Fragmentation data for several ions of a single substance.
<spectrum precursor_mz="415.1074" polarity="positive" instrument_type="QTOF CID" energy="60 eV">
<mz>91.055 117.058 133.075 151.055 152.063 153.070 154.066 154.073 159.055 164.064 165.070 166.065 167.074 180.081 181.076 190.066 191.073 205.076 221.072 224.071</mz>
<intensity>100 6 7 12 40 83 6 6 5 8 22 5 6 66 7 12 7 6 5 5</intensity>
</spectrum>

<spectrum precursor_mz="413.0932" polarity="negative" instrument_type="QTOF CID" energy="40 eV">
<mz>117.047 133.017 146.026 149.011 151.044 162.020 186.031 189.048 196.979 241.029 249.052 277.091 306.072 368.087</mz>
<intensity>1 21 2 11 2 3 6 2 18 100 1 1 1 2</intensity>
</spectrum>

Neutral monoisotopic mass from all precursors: 414.1001 from 415.1074 as [M+H]+, 414.1005 from 413.0932 as [M-H]-.
{"formula": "C19H18N4O5S", "fragments": "from the [M+H]+ precursor, 133.075 C8H9N2+, 91.055 C7H7+", "smiles": "CN(C)S(=O)(=O)c1ccc2c(c1)oc(=O)n2Cc1nc(Cc2ccccc2)no1"}
